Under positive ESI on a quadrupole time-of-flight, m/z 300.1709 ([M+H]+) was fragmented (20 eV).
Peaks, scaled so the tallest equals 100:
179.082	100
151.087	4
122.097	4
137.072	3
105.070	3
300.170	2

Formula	C17H21N3O2
Fragments	179.082 C9H11N2O2+, 151.087 C8H11N2O+, 122.097 C8H12N+
Smiles	Cc1nc(C)c(CCC(=O)NCCc2ccccc2)c(=O)[nH]1
Name	3-(2,4-dimethyl-6-oxo-1,6-dihydropyrimidin-5-yl)-N-(2-phenylethyl)propanamide
